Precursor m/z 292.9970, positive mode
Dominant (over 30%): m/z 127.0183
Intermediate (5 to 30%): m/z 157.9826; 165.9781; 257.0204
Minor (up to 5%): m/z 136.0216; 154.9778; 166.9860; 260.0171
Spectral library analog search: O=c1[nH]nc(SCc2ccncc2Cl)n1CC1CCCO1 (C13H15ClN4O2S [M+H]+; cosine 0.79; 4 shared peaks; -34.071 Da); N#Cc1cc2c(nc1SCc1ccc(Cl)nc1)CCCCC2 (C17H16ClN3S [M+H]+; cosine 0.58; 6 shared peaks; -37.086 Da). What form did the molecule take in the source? [M+H]+. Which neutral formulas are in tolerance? C7H8ClF3N2O3S (+0.3 ppm), C13H9ClN2S2 (+0.5 ppm), C9H8O9S (+2.8 ppm), C12H5ClN2O5 (+3.5 ppm); 31 CHNOPSFCl formulas within 5 ppm. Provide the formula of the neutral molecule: C13H9ClN2S2. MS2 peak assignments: 257.0204 C13H9N2S2+, 165.9781 C7H4NS2+, 127.0183 C6H6ClN+. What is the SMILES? Nc1ccc(Sc2nc3ccccc3s2)c(Cl)c1. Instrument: Orbitrap ID-X. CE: NCE 45.
